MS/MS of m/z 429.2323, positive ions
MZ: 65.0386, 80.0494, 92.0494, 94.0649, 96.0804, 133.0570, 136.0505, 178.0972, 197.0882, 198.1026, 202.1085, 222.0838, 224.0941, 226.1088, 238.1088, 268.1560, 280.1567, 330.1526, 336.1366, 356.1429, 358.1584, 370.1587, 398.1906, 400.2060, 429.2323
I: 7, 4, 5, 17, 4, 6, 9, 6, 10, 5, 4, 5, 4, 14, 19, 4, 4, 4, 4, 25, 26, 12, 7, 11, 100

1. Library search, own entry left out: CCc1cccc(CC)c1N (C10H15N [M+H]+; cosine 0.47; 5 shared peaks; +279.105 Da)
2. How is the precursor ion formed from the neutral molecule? [M+H]+
3. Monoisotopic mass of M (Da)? 428.2248
4. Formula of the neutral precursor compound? C21H26F2N8
5. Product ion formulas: 400.2060 C20H24F2N7+, 398.1906 C20H22F2N7+, 370.1587 C18H18F2N7+, 358.1584 C17H18F2N7+, 356.1429 C17H16F2N7+, 238.1088 C13H12N5+, 226.1088 C12H12N5+, 222.0838 C11H10F2N3+
6. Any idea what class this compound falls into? Organoheterocyclic compounds > Pyrazolopyridines
7. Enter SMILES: CC(C)n1ncc2cnc(Nc3cc(C4CCNC4)nc(N4CCC(F)(F)C4)n3)cc21
8. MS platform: Orbitrap ID-X, MSn scans merged into one pseudo-MS2
9. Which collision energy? NCE 20/40/60 merged
